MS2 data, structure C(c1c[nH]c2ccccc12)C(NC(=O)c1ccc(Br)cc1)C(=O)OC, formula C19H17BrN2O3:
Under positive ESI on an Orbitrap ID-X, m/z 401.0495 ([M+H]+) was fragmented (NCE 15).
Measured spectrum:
S (above 30% of base peak): [202.086 341.029]
M (5-30%): [130.065 182.944 369.024 401.050]
W (below 5%): [170.060 188.071 383.039]
